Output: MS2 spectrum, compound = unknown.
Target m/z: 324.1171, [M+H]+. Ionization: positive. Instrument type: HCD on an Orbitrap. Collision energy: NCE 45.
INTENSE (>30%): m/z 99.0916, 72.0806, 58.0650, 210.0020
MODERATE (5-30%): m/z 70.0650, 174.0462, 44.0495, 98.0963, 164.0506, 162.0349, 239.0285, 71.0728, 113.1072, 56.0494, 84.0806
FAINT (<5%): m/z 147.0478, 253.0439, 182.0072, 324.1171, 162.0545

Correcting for [M+H]+, the parent compound comes out at 324.1171 - 1.0073 = 323.1098 Da.
28 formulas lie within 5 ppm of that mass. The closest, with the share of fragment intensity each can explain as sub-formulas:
C10H19ClFN7S +0.9 ppm, 93%
C15H18FN3O2S -1.7 ppm, 100%
C9H17F4N3O5 -1.9 ppm, 88%
C7H20ClF2N7OS -2.6 ppm, 96%
C9H18ClN7O4 -3.3 ppm, 88%
Since C15H18FN3O2S explains more fragment intensity than any rival, it was chosen (-1.7 ppm, RDBE 8).
How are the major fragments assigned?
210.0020 C9H5FNO2S+, loss of C6H14N2
99.0916 C5H11N2+, loss of C10H8FNO2S
72.0806 C4H10N+, loss of C11H9FN2O2S
70.0650 C4H8N+, loss of C11H11FN2O2S
58.0650 C3H8N+, loss of C12H11FN2O2S
Portions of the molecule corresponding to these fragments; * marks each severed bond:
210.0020 *S(=O)(=O)c1cccc2cncc(F)c12
99.0916 *C1CNCCCN1*
Chemical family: Isoquinolines and derivatives
Assigned: Ripasudil / C15H18FN3O2S / CC1CNCCCN1S(=O)(=O)c1cccc2cncc(F)c12
